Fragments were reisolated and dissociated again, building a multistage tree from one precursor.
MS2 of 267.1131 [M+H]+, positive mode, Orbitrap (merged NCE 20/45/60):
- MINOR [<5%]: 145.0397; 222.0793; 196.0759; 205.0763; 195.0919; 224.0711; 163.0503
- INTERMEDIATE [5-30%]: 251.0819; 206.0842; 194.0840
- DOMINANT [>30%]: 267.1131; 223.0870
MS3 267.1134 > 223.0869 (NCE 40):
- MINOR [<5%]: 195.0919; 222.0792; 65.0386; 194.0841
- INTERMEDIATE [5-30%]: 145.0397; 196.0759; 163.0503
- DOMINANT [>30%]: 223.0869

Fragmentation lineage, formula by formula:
C16H15N2O2+ -(C2H4O)-> C14H11N2O+
Formula	C16H14N2O2
Smiles	c1(-c2ccccc2)cnc2cc(OC)c(OC)cc2n1
